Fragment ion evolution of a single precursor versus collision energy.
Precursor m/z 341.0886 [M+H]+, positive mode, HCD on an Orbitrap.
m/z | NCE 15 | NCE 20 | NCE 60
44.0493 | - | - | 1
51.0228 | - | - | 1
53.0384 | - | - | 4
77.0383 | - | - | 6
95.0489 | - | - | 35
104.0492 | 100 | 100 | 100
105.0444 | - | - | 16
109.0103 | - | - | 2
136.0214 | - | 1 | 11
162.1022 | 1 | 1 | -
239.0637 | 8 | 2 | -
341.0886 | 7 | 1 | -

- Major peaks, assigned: 136.0214 C7H6NS+, 104.0492 C7H6N+
- What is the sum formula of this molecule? C17H16N4S2
- Which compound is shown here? 4,5-bis(phenylimino)-1,3-dithiolan-2-one dimethylhydrazone
- SMILES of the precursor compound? CN(C)N=C1SC(=Nc2ccccc2)C(=Nc2ccccc2)S1
